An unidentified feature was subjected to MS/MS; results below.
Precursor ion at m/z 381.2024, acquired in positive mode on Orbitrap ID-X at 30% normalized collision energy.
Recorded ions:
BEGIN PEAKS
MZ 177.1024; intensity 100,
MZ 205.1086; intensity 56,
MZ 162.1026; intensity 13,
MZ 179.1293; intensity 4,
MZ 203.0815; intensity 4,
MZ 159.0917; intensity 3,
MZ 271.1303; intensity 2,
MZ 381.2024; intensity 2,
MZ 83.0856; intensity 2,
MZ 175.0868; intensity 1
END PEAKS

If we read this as [M+H]+, the neutral should be 381.2024 - 1.0073 = 380.1951 Da.
Taking C20H24N6O2 from the 32 candidates at 5 ppm (-2.5 ppm error, RDBE 12).
What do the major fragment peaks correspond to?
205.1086 C10H13N4O+, loss of C10H12N2O
203.0815 C11H11N2O2+, loss of C9H14N4
179.1293 C9H15N4+, loss of C11H10N2O2
177.1024 C10H13N2O+, loss of C10H12N4O
162.1026 C9H12N3+, loss of C11H13N3O2
Likely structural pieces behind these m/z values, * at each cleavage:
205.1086 *C(=O)NC1CCCN(c2ncccn2)C1
203.0815 *C(=O)Nc1ccccc1N1CCCC1=O
179.1293 *NC1CCCN(c2ncccn2)C1
177.1024 *Nc1ccccc1N1CCCC1=O
The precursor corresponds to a C20H24N6O2 species with structure O=C(Nc1ccccc1N1CCCC1=O)NC1CCCN(c2ncccn2)C1.
